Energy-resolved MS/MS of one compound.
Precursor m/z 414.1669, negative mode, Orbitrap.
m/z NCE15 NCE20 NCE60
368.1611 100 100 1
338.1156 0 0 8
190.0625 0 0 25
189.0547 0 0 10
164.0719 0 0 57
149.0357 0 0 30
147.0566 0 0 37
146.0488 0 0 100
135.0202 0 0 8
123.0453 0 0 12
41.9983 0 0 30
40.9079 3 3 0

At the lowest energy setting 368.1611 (C20H22N3O4-) is the base peak; at the highest, 146.0488 (C8H6N2O-) is.
Adduct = [M+HCOO]-
Formula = C20H23N3O4
Smiles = COc1cc(C)c(C(C)NC(=O)c2ccc3[nH]c(=O)n(C)c3c2)cc1OC
Name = N-[1-(4,5-dimethoxy-2-methylphenyl)ethyl]-3-methyl-2-oxo-2,3-dihydro-1H-1,3-benzodiazole-5-carboxamide
